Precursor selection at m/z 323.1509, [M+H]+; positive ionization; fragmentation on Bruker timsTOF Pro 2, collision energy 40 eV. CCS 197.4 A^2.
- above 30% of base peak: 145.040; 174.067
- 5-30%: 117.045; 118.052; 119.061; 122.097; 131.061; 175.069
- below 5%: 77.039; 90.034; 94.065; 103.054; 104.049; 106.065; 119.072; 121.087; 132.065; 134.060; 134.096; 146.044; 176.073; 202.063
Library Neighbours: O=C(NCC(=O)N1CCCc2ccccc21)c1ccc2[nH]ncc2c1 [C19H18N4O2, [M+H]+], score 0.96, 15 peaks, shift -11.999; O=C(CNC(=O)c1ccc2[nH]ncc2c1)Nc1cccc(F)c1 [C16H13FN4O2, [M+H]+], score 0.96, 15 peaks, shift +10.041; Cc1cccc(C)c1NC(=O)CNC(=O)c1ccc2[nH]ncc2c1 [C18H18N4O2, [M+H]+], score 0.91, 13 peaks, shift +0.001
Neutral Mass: 322.1430
Candidate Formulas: C18H18N4O2 (+2.0 ppm), C18H26OS2 (+3.5 ppm), C12H20F2N4O4 (-5.1 ppm), C11H23N4O5P (+9.4 ppm); 39 CHNOPSFCl formulas within 10 ppm
Formula: C18H18N4O2
Rdbe: 12
Groups: amide; benzene ring; pyrazole
Smiles: CCc1ccccc1NC(=O)CNC(=O)c1ccc2[nH]ncc2c1
Name: N-(2-ethylphenyl)-2-[(1H-indazol-5-yl)formamido]acetamide
